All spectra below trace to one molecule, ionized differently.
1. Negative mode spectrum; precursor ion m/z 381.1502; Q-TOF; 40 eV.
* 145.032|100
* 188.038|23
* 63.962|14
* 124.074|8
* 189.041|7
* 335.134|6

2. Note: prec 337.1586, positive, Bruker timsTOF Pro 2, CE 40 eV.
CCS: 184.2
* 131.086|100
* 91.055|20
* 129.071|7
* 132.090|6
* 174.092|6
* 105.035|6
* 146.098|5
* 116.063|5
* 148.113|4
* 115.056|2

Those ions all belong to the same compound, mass 336.1520 from 381.1502 as [M+HCOO]-, 336.1513 from 337.1586 as [M+H]+.
Formula	C17H24N2O3S
Fragments	from the [M+H]+ precursor, 174.092 C11H12NO+, 146.098 C10H12N+, 131.086 C10H11+, 129.071 C10H9+, 91.055 C7H7+
Smiles	O=C(NCC1CCS(=O)(=O)CC1)N1CCC(c2ccccc2)C1
